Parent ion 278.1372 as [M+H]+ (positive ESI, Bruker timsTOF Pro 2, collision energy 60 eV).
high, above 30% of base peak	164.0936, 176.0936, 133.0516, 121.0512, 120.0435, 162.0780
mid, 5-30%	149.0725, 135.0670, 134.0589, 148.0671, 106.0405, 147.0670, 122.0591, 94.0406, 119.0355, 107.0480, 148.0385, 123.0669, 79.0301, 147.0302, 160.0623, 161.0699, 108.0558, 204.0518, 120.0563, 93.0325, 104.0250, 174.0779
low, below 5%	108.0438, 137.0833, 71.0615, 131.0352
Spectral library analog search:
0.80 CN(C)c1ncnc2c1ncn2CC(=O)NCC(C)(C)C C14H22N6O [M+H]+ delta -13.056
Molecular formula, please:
C11H15N7O2
What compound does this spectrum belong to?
1-{2-[6-(dimethylamino)-9H-purin-9-yl]acetyl}-3-methylurea
Top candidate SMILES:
CNC(=O)NC(=O)Cn1cnc2c(N(C)C)ncnc21
